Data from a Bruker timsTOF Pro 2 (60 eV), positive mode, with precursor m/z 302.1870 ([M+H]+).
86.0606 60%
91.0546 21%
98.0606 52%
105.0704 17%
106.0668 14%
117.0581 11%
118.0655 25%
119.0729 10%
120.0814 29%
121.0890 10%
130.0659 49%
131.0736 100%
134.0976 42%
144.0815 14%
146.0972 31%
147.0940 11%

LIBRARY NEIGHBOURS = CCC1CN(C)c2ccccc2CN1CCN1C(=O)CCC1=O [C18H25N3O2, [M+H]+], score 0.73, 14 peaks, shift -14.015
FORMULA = C17H23N3O2
FRAGMENTS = 131.0736 C9H9N+, 98.0606 C5H8NO+, 86.0606 C4H8NO+
DIAGNOSTIC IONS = 91.0546 = benzyl/tropylium
SMILES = C1(CC(=O)N2CCN(C)c3ccccc3C2)CCCC(=O)N1
